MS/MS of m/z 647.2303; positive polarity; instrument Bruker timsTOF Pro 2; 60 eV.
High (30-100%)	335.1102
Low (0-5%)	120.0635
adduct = [2M+Na]+
neutral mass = 312.1198
formula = C14H15F3N4O
